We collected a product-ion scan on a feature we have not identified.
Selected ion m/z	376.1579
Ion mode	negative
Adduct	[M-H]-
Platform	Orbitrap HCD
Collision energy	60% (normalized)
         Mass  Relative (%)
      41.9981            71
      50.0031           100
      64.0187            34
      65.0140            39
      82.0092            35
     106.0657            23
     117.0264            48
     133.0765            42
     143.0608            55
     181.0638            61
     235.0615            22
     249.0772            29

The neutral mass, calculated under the [M-H]- assumption, is 376.1579 + 1.0073 = 377.1652 Da.
Elemental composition C18H21F2N5O2 (-3.1 ppm, RDBE 10), picked from 40 formulas within 5 ppm.
Breaking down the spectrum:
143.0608 C9H7N2-, loss of C9H13F2N3O2
133.0765 C8H9N2-, loss of C10H11F2N3O2
117.0264 C4H3F2N2-, loss of C14H17N3O2
106.0657 C7H8N-, loss of C11H12F2N4O2
65.0140 C3HN2-, loss of C15H19F2N3O2
50.0031 C3N-, loss of C15H20F2N4O2
41.9981 CNO-, loss of C17H20F2N4O; cyanate
Substructures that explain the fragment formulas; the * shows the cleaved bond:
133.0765 *Nc1ccc2c(c1)CCN2*
117.0264 *c1cnn(*)c1C(F)F
ID: CC(C)Cn1ncc(C(=O)Nc2ccc3c(c2)CCN3C(N)=O)c1C(F)F  FORMULA: C18H21F2N5O2
